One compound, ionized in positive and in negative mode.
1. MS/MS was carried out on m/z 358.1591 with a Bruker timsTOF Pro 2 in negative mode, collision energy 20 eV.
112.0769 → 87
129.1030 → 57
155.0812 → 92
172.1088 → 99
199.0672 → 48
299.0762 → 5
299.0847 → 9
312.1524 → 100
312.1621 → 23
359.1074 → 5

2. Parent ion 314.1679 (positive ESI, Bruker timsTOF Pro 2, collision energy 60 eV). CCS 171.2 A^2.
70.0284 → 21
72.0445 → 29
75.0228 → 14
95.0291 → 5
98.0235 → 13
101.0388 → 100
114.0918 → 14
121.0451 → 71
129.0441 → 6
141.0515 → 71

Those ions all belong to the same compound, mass 313.1609 from 358.1591 as [M+HCOO]-, 313.1606 from 314.1679 as [M+H]+.
Deduce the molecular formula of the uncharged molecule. C15H21F2N3O2
Top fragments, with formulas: from the [M+H]+ precursor, 141.0515 C8H7F2+, 121.0451 C8H6F+, 101.0388 C8H5+, 72.0445 C3H6NO+, 70.0284 C3H4NO+
Library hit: 3-({[2-(2,4-difluorophenyl)ethyl]carbamoyl}amino)-N-(propan-2-yl)propanamide
Propose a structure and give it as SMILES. c1(CCNC(=O)NCCC(=O)NC(C)C)ccc(F)cc1F
